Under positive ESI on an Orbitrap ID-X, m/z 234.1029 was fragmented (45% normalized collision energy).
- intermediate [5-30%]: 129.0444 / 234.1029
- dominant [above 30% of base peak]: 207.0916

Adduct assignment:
[M+H-H2O]+
Exact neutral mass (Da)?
251.1059
What's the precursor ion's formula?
C15H12N3+
Formula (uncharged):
C15H13N3O
Calculate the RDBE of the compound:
11
Translate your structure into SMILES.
NC1N=C(c2ccccc2)c2ccccc2NC1=O
